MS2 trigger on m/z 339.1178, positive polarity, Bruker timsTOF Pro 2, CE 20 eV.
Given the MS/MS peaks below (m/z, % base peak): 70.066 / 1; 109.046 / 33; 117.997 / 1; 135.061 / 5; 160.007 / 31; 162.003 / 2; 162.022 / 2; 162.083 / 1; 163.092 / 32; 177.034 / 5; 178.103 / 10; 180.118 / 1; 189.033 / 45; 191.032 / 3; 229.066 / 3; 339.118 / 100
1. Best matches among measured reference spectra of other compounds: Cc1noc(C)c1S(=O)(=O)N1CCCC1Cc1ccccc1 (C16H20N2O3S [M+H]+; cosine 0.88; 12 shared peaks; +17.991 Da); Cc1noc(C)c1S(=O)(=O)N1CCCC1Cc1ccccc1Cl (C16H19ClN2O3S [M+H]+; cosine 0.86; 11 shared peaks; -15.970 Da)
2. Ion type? [M+H]+
3. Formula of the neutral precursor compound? C16H19FN2O3S
4. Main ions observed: 163.092 C11H12F+, 160.007 C5H6NO3S+, 109.046 C7H6F+
5. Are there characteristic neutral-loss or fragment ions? 109.046 = fluorobenzyl
6. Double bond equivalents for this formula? 8
7. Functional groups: sulfonamide; benzene ring; pyrrolidine; aryl fluoride
8. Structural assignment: Cc1noc(C)c1S(=O)(=O)N1CCCC1Cc1ccc(F)cc1
